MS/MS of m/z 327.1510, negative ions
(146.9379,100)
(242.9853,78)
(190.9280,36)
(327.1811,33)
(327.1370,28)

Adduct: [M-H]-
Candidate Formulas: C19H21FN2O2 (-1.3 ppm), C22H20N2O (+2.2 ppm), C20H25O2P (-2.9 ppm), C14H30ClO4P (+3.8 ppm), C16H22F2N2O3 (-4.8 ppm); 23 CHNOPSFCl formulas within 5 ppm
Formula: C19H21FN2O2
Instrument: Orbitrap ID-X
Collision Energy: NCE 20%
